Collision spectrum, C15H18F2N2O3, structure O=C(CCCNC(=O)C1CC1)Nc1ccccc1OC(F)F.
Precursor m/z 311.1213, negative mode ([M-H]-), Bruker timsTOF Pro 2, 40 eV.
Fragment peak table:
strong (>30%): 108.046 [C6H6NO-] 118.030 [C7H4NO-]
medium (5-30%): 124.077 [C7H10NO-]
weak (<5%): 90.035 [C6H4N-] 97.066 [C6H9O-] 107.038 [C6H5NO-] 152.071 [C8H10NO2-] 175.087 [C10H11N2O-]
CCS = 170.7
